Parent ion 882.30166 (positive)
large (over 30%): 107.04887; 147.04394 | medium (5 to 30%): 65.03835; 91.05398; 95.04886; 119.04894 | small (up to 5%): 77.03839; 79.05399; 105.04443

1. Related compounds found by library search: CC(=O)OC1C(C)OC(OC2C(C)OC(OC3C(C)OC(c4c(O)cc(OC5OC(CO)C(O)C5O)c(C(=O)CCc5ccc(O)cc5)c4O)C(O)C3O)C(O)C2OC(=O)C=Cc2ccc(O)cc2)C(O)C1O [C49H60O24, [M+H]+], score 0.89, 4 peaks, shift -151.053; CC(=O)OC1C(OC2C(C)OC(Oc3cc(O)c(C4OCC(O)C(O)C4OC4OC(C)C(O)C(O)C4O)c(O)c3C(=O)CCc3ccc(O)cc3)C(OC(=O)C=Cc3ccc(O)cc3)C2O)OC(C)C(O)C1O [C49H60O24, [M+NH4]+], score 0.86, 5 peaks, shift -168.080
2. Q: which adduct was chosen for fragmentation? [M+NH4]+
3. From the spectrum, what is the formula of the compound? C40H48O21
4. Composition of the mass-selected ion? C40H52NO21+
5. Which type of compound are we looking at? Organic acids and derivatives > Carboxylic acids and derivatives > Pentacarboxylic acids and derivatives
6. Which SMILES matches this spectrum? CC(C)CC1(C(=O)OCc2ccc(OC3OC(CO)C(O)C(O)C3O)cc2)CC(=O)OC(C(=O)O)CC(=O)OCC2OC(O1)C(OC(=O)C=Cc1ccc(O)cc1)C(O)C2O
7. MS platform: Orbitrap ID-X
8. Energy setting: NCE 60%
